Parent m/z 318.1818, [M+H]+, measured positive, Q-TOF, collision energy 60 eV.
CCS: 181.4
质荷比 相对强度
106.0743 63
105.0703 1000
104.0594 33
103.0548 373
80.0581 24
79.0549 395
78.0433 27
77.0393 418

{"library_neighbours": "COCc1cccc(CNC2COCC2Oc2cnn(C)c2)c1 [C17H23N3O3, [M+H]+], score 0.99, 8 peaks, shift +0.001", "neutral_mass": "317.1739", "formula": "C17H23N3O3", "smiles": "COCc1cccc(CN2CC(O)C(Oc3cnn(C)c3)C2)c1"}
